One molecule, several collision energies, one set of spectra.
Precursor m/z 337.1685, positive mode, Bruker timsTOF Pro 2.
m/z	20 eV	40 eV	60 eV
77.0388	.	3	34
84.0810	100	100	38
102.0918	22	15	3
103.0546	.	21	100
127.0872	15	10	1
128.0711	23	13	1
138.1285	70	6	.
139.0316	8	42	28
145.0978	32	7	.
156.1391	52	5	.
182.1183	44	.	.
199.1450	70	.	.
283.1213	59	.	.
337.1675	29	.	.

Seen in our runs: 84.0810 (C5H10N+) tops the low-energy scan, 103.0546 (C8H7+) tops the high-energy scan.
adduct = [M+H]+
formula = C18H25ClN2O2
name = N-[1-(3-chlorophenyl)ethyl]-4-(cyclopropylmethoxy)piperidine-1-carboxamide
smiles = CC(NC(=O)N1CCC(OCC2CC2)CC1)c1cccc(Cl)c1
